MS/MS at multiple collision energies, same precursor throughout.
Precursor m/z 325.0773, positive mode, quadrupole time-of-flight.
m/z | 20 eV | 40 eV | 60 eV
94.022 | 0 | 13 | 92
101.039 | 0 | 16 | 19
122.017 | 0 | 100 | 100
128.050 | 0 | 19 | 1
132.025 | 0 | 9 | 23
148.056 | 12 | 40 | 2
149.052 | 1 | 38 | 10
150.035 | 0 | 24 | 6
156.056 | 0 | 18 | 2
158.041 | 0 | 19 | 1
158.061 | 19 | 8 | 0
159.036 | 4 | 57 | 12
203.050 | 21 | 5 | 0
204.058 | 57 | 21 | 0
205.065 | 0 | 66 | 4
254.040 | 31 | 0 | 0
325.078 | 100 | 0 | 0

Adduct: [M+H]+
Fragments: 94.022 C6H3F+
Formula: C13H13FN4O3S
Smiles: O=C(Nc1cn[nH]c1)c1ccc(F)c(S(=O)(=O)NC2CC2)c1
